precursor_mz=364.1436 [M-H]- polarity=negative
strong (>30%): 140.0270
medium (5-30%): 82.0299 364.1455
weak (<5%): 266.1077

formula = C18H24ClN3O3
precursor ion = C18H23ClN3O3-
groups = amide, tertiary amine, benzene ring, piperazine, aryl chloride
smiles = Cc1ccc(Cl)cc1NC(=O)CN1CCN(C(=O)C2CCCO2)CC1
name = N-(5-chloro-2-methylphenyl)-2-[4-(oxolane-2-carbonyl)piperazin-1-yl]acetamide
instrument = Bruker timsTOF Pro 2
collision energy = 40 eV
ccs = 193.9
